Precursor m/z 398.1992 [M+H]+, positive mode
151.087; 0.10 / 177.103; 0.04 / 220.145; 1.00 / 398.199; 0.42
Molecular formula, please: C21H24FN5O2. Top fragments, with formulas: 177.103 C10H13N2O+, 151.087 C8H11N2O+. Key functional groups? methoxy, tertiary amine, benzene ring, pyridine, piperazine, aryl fluoride. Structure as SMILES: COc1ccnc(N2CCN(C(C)c3nc(-c4ccc(F)c(C)c4)no3)CC2)c1. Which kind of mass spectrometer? Bruker timsTOF Pro 2. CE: 20 eV. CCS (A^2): 195.0.
